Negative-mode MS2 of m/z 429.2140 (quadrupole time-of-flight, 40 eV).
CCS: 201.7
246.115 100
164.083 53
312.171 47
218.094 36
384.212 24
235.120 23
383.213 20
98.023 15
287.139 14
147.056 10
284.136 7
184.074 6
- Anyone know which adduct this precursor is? [M+HCOO]-
- Calculate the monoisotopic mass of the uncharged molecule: 384.2161
- Determine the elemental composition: C21H28N4O3
- Major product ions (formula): 312.171 C18H22N3O2-; 246.115 C14H16NO3-; 164.083 C8H10N3O-
- Output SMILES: C1C(=O)N(CC)C(c2nccn2C)C1C(=O)NCc1ccccc1COCC
